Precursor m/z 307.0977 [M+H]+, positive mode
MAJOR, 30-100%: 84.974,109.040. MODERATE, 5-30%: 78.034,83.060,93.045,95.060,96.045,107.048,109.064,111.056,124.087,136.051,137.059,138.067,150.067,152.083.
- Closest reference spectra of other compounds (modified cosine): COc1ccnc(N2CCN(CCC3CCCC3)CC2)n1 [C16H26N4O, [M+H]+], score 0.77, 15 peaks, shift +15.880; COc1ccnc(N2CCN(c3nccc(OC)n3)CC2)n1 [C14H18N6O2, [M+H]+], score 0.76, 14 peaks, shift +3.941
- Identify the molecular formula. C12H14N6O2S
- Write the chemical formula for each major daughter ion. 152.083 C7H10N3O+, 150.067 C7H8N3O+, 136.051 C6H6N3O+, 109.040 C5H5N2O+, 96.045 C5H6NO+, 95.060 C5H7N2+, 93.045 C5H5N2+, 83.060 C4H7N2+
- Mass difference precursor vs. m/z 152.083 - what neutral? C5H5N3OS
- Structure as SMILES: COc1ccnc(N2CCN(C(=O)c3csnn3)CC2)n1
- Instrument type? Bruker timsTOF Pro 2
- CE: 60 eV
- Collision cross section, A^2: 163.9
